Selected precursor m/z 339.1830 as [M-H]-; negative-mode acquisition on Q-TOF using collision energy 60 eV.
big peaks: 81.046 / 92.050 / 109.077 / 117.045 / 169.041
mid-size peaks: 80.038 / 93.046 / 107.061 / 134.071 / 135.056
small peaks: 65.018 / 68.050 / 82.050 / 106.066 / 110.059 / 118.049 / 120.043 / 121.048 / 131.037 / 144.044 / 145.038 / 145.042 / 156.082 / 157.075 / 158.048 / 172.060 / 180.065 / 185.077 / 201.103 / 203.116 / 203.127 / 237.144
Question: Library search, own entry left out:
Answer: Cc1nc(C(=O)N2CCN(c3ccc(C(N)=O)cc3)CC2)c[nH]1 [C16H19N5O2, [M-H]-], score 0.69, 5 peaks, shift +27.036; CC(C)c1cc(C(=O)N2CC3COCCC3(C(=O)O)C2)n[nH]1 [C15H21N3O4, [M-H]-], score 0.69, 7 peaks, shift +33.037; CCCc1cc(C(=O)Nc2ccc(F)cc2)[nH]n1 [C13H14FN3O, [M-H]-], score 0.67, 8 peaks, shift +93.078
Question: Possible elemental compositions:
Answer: C19H24N4O2 (+1.0 ppm), C15H32O6S (-4.9 ppm), C17H34Cl2O2 (-9.7 ppm); 38 CHNOPSFCl formulas within 10 ppm
Question: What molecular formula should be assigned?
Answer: C19H24N4O2
Question: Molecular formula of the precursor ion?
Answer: C19H23N4O2-
Question: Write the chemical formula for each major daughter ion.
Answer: 109.077 C6H9N2-; 92.050 C6H6N-; 81.046 C4H5N2-
Question: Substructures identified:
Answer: amide; benzene ring; piperidine; pyrazole
Question: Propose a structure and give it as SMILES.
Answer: CCCc1cc(C(=O)Nc2ccccc2C(=O)N2CCCCC2)[nH]n1
